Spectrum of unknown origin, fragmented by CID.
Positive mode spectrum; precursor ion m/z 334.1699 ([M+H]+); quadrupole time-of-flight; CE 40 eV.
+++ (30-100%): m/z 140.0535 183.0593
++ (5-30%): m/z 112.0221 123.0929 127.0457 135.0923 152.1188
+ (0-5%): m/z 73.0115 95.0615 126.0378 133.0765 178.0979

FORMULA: C16H23N5OS
SMILES: Cc1csc(C(C)CNC(=O)N2CCC(c3cnn(C)c3)C2)n1
NAME: N-[2-(4-methyl-1,3-thiazol-2-yl)propyl]-3-(1-methyl-1H-pyrazol-4-yl)pyrrolidine-1-carboxamide
